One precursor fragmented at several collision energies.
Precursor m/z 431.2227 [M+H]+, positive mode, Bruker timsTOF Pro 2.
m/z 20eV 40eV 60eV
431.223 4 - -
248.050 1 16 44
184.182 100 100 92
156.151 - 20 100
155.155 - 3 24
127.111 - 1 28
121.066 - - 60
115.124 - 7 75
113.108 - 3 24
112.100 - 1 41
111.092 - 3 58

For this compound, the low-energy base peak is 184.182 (C10H22N3+) and the high-energy base peak is 156.151 (C8H18N3+).
{"fragments": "184.182 C10H22N3+, 156.151 C8H18N3+, 155.155 C9H19N2+, 121.066 C8H9O+, 115.124 C6H15N2+, 113.108 C6H13N2+, 112.100 C6H12N2+, 111.092 C6H11N2+", "formula": "C21H30N6O2S", "smiles": "c1ccc(Cc2nnc(NC(=O)N3CCC(N4CCN(CC)CC4)C3)s2)cc1OC"}
